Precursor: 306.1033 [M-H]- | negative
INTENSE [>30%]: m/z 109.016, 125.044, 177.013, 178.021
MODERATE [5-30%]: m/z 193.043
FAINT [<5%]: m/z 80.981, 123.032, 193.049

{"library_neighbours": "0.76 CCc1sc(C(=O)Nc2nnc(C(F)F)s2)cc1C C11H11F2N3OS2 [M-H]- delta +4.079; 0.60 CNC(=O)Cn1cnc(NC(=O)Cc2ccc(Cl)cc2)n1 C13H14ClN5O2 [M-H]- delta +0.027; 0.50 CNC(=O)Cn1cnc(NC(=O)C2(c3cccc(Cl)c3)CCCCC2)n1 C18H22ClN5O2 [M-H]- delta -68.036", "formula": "C13H17N5O2S", "fragments": "125.044 C7H9S-, 109.016 C3HN4O-", "rdbe": "8", "groups": "amide; thiophene", "smiles": "CNC(=O)Cn1cnc(NC(=O)c2ccc(C(C)C)s2)n1", "instrument": "Bruker timsTOF Pro 2", "collision_energy": "60 eV", "ccs": "178.2"}
